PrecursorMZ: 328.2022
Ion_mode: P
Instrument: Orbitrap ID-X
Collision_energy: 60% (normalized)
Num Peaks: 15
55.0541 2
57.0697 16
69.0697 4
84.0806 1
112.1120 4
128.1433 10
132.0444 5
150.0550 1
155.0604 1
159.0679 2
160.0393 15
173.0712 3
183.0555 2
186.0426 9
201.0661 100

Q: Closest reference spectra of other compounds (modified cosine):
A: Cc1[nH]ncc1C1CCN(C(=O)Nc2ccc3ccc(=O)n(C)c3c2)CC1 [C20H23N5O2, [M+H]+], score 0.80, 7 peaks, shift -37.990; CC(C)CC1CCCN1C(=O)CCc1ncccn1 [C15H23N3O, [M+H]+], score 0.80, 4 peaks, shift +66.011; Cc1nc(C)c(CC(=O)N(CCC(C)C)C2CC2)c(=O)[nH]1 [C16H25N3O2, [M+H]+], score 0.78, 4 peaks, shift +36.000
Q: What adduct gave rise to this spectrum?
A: [M+H]+
Q: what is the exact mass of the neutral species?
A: 327.1947
Q: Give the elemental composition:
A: C19H25N3O2
Q: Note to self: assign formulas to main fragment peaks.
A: 201.0661 C11H9N2O2+, 186.0426 C10H6N2O2+, 128.1433 C8H18N+, 112.1120 C7H14N+, 57.0697 C4H9+
Q: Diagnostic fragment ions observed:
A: 57.0697 = butyl cation
Q: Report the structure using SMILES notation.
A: Cn1ccc2ccc(NC(=O)N3CCC(C(C)(C)C)C3)cc2c1=O
